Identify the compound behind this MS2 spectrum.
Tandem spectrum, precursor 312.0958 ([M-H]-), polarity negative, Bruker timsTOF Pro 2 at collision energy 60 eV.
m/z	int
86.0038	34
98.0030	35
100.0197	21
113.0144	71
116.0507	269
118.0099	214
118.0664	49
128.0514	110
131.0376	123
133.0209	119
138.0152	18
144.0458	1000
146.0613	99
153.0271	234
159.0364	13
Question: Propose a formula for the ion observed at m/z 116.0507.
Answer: C8H6N-
Question: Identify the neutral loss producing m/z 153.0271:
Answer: C10H9NO
Question: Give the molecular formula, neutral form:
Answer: C17H13F2N3O
Question: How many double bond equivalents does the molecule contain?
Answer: 12
Question: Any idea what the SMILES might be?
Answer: N#Cc1cc(F)c(NCC2CC(=O)Nc3ccccc32)c(F)c1
